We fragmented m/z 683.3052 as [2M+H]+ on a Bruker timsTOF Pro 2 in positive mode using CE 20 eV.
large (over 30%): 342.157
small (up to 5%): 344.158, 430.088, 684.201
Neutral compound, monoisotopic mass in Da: 341.1488
Proposed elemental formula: C17H19N5O3
Peak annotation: 342.157 C17H20N5O3+
